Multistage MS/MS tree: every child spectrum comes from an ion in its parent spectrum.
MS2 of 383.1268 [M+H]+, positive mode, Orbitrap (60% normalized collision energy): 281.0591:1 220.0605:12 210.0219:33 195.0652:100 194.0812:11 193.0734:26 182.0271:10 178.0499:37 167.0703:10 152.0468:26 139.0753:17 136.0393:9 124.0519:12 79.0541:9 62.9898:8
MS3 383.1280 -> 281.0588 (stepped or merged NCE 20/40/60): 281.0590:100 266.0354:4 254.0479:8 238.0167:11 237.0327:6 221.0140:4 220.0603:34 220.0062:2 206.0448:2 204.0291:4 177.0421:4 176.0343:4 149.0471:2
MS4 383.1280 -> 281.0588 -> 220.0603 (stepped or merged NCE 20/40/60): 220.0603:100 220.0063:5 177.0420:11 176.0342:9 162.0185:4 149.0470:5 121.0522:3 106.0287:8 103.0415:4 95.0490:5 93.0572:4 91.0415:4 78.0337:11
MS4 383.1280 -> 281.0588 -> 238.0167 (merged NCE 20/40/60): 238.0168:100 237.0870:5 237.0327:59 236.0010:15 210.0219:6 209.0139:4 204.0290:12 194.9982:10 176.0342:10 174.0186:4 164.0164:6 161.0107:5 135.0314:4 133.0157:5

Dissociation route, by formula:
C17H23N2O6S+ -(C5H10O2)-> C12H13N2O4S+ -(CH3NS)-> C11H10NO4+
C17H23N2O6S+ -(C5H10O2)-> C12H13N2O4S+ -(C2H5N)-> C10H8NO4S+
Molecular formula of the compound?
C17H22N2O6S
Which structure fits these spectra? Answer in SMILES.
O=C(CSc1nnc(-c2cc(OC)c(OC)c(OC)c2)o1)OCCCC
